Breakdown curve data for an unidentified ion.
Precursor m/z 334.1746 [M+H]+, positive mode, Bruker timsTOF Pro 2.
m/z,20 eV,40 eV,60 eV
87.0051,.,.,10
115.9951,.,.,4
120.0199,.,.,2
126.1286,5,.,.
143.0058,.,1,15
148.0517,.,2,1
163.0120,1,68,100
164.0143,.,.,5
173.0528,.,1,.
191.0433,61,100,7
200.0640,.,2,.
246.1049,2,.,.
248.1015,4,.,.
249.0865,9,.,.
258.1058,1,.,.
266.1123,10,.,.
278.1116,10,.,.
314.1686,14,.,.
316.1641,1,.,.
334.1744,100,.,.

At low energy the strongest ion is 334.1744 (C15H23F3N3O2+), but at high energy 163.0120 (C5H2F3N2O+) outgrows it.
Q: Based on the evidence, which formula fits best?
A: C15H22F3N3O2
Q: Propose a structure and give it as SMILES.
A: CCn1cc(C(=O)N2CCCOC(C(C)C)C2)c(C(F)(F)F)n1
Q: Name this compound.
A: 4-[1-ethyl-3-(trifluoromethyl)-1H-pyrazole-4-carbonyl]-2-(propan-2-yl)-1,4-oxazepane
